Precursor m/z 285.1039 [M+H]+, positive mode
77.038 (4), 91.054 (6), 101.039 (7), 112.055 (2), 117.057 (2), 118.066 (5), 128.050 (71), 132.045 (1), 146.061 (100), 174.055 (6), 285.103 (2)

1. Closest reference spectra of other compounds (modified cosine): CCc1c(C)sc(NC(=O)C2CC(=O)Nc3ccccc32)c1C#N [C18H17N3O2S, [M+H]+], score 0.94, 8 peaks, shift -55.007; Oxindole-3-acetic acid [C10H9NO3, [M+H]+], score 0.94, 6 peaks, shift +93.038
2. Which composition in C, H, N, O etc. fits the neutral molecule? C16H13FN2O2
3. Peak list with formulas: 146.061 C9H8NO+, 128.050 C9H6N+, 91.054 C7H7+
4. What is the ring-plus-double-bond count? 11
5. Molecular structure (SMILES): O=C1CC(C(=O)Nc2ccccc2F)c2ccccc2N1
6. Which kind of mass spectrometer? Bruker timsTOF Pro 2
7. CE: stepped 20/40/60 eV
8. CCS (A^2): 164.9
